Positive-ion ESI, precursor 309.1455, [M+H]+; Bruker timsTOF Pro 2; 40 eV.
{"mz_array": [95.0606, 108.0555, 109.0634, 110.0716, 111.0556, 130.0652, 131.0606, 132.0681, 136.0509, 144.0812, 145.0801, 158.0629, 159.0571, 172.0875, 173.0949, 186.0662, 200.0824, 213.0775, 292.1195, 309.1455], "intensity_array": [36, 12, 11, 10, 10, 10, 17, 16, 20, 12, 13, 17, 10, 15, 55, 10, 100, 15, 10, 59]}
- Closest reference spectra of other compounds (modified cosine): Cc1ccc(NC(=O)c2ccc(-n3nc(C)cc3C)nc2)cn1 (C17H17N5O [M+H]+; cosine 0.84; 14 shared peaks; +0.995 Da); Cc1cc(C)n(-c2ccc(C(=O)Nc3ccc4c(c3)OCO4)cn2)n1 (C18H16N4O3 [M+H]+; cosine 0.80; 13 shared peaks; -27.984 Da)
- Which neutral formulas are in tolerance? C16H16N6O (-1.1 ppm), C14H26FO2PS (+2.3 ppm), C10H21ClF4N4 (-2.8 ppm); 34 CHNOPSFCl formulas within 10 ppm
- What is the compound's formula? C16H16N6O
- What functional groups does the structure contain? amide, pyridine, pyrazole
- Compound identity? N-(6-aminopyridin-3-yl)-6-(3,5-dimethyl-1H-pyrazol-1-yl)pyridine-3-carboxamide
- Proposed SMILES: Cc1cc(C)n(-c2ccc(C(=O)Nc3ccc(N)nc3)cn2)n1
